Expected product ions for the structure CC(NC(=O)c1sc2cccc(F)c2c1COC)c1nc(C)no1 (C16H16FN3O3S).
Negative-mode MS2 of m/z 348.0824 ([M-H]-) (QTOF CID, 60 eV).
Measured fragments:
          M/Z    norm. int.    Annotation
     165.0168          1.00       C9H6FS-
     119.0291          0.96
     164.0096          0.72
     145.0113          0.60        C9H5S-
     111.0193          0.33
     133.0444          0.29
     151.0013          0.29       C8H4FS-
     157.0109          0.21       C10H5S-
     164.0181          0.18
     177.0172          0.15      C10H6FS-
     142.9949          0.09        C9H3S-
     113.0410          0.07
      82.9952          0.07
     178.9968          0.05      C9H4FOS-
     133.0049          0.05
     163.0002          0.03
